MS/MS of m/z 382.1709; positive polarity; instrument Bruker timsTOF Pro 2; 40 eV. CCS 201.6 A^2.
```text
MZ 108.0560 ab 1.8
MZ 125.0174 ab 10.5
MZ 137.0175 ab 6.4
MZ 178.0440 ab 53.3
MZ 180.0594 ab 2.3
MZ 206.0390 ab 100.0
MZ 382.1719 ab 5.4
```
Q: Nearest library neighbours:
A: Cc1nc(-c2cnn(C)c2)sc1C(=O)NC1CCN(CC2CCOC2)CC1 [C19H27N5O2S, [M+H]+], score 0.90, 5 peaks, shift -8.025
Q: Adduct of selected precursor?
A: [M+H]+
Q: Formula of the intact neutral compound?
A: C20H23N5OS
Q: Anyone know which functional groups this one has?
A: amide; primary amine; benzene ring; pyrrolidine; pyrazole; thiazole
Q: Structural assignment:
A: Cc1nc(-c2cnn(C)c2)sc1C(=O)N1CC(CN)C(c2ccccc2)C1
